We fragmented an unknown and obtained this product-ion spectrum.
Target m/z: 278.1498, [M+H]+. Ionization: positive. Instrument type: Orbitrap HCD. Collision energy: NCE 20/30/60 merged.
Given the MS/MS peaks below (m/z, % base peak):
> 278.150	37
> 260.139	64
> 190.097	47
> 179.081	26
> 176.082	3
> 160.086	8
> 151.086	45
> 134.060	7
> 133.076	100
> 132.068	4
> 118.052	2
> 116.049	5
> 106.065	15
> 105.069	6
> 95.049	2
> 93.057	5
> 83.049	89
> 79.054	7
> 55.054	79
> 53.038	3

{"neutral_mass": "277.1426", "neutral_losses": "H2O (water) to 260.139; C4H8O2 (C4H8O2) to 190.097", "formula": "C14H19N3O3", "groups": "carboxylic acid, amide, secondary amine, pyridine", "smiles": "c1cc(C(=O)NCC(CC)C(=O)O)nc2c1CCNC2"}
